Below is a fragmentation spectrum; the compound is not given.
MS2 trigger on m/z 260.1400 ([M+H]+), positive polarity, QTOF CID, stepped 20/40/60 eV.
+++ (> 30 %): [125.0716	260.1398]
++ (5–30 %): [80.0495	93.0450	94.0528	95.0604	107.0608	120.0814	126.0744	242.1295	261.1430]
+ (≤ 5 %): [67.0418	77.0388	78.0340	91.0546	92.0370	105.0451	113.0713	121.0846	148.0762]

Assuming [M+H]+, what neutral mass results? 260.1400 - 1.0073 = 259.1327 Da.
12 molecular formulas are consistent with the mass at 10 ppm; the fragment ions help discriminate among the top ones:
C11H18FN3O3 -1.9 ppm, 87%
C14H17N3O2 +2.5 ppm, 93%
C7H14FN9O +8.4 ppm, 88%
The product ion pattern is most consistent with C14H17N3O2 (mass error +2.5 ppm, RDBE 8).
Fragment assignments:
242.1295 C14H16N3O+, loss of water (H2O)
125.0716 C6H9N2O+, loss of C8H9NO
120.0814 C8H10N+, loss of C6H8N2O2
107.0608 C6H7N2+, loss of C8H11NO2
94.0528 C5H6N2+, loss of C9H12NO2
93.0450 C5H5N2+, loss of C9H13NO2
80.0495 C5H6N+, loss of C9H12N2O2
Pieces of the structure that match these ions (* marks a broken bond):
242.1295 *CCc1cnn(CC(=O)Nc2cccc(C)c2)c1
125.0716 *Cn1cc(CCO)cn1
107.0608 *CCc1cnn(C*)c1
Identity: 2-[4-(2-hydroxyethyl)-1H-pyrazol-1-yl]-N-(3-methylphenyl)acetamide, C14H17N3O2, structure Cc1cccc(NC(=O)Cn2cc(CCO)cn2)c1.
